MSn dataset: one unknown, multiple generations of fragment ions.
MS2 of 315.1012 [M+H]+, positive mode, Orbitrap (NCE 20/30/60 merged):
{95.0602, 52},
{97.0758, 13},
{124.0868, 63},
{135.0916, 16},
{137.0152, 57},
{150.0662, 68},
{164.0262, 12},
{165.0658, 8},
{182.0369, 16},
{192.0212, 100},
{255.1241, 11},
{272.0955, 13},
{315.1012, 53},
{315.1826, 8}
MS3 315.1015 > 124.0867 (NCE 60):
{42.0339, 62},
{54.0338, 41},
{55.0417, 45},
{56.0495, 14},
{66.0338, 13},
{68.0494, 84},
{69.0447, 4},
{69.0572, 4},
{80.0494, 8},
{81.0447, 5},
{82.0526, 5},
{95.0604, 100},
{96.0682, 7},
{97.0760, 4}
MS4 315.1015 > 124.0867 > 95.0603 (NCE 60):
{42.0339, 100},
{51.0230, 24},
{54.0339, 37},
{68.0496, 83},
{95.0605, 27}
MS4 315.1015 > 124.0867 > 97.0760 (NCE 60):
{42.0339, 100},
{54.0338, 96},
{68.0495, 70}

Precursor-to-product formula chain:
C16H16ClN4O+ -(C10H6ClNO)-> C6H10N3+ -(CH3N)-> C5H7N2+
C16H16ClN4O+ -(C10H6ClNO)-> C6H10N3+ -(CHN)-> C5H9N2+
formula	C16H15ClN4O
smiles	Cc1cc(Cl)cc2cc(C(=O)N3Cc4cnn(C)c4C3)[nH]c12
